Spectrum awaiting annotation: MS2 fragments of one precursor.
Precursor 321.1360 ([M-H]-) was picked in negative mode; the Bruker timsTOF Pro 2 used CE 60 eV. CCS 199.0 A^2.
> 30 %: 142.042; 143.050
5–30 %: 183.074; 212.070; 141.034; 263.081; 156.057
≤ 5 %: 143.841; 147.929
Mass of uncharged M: 322.1430
What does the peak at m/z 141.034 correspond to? C10H5O-
Composition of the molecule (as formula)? C18H18N4O2
Sum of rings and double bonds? 12
What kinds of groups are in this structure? amide, phenol, benzene ring
Report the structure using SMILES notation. CCc1nnc2n1CCN(C(=O)c1cccc3cc(O)ccc13)C2
